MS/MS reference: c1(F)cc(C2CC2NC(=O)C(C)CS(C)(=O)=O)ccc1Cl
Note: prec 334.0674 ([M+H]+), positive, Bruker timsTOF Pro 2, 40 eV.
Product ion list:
s (> 30 %): 133.045 [C9H6F+] 134.053 [C9H7F+] 143.007 [C7H5ClF+] 169.022 [C9H7ClF+] 186.048 [C9H10ClFN+]
m (5–30 %): 69.034 [C4H5O+] 131.017 149.028 [C5H9O3S+]
w (≤ 5 %): 151.080
CCS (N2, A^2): 180.9
